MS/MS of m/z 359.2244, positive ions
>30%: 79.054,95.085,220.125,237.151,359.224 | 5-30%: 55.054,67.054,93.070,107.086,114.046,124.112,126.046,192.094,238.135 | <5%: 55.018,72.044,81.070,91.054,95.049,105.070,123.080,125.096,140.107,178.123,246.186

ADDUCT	[M+H]+
FORMULA	C20H27FN4O
PRECURSOR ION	C20H28FN4O+
FRAGMENTS	220.125 C12H15FN3+, 95.085 C7H11+, 79.054 C6H7+
SMILES	O=C(NC12CCCC1N(c1cc(F)ncn1)CCC2)C1CC2CCCC21
INSTRUMENT	Orbitrap ID-X
COLLISION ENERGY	NCE 20/45/60 merged
